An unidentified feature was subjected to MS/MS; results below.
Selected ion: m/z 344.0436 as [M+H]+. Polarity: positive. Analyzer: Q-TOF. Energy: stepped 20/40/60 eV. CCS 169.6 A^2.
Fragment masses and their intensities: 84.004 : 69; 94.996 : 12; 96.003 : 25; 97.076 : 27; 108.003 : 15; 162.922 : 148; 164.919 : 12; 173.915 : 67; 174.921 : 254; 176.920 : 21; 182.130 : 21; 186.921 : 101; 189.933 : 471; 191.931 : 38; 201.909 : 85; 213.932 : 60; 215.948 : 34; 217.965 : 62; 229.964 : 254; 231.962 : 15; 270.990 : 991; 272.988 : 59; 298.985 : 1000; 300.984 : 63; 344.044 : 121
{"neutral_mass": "343.0354", "precursor_ion": "C13H19BrN3OS+", "fragments": "298.985 C11H12BrN2OS+, 270.990 C10H12BrN2S+, 229.964 C8H9BrNS+, 189.933 C5H5BrNS+, 174.921 C5H4BrS+", "neutral_losses": "C2H7N (dimethylamine or ethylamine) to 298.985", "formula": "C13H18BrN3OS", "rdbe": "6", "smiles": "CCC(CC#N)NC(=O)C(c1cc(Br)cs1)N(C)C"}
